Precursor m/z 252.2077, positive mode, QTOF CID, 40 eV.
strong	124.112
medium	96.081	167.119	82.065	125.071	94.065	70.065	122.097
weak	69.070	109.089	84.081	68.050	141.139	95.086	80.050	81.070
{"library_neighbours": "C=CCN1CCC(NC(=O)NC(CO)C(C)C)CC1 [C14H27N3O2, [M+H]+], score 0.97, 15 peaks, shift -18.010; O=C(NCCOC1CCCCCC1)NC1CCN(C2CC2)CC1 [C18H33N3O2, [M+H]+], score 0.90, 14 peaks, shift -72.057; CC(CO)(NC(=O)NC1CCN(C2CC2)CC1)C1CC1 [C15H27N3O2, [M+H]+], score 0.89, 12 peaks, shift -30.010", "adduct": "[M+H]+", "neutral_mass": "251.1998", "formula": "C14H25N3O", "precursor_ion": "C14H26N3O+", "fragments": "167.119 C9H15N2O+; 125.071 C6H9N2O+; 124.112 C8H14N+; 122.097 C8H12N+; 96.081 C6H10N+; 94.065 C6H8N+; 82.065 C5H8N+; 70.065 C4H8N+", "groups": "tertiary amine, urea, piperidine", "smiles": "C=CCN1CCC(NC(=O)NC2CCCC2)CC1"}
